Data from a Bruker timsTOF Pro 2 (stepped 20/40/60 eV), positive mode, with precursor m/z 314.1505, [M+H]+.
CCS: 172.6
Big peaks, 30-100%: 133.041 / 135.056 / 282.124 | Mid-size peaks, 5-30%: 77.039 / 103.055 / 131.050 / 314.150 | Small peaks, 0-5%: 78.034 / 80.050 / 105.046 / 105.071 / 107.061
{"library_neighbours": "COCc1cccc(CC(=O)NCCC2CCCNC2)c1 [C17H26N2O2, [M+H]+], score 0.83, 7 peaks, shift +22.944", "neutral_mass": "313.1426", "formula": "C17H19N3O3", "fragments": "282.124 C16H16N3O2+; 135.056 C7H7N2O+; 133.041 C7H5N2O+; 103.055 C8H7+; 77.039 C6H5+", "diagnostic_ions": "77.039 = phenyl", "rdbe": "10", "smiles": "COC(=O)c1cccc(CCNC(=O)c2n[nH]c3c2CCC3)c1"}
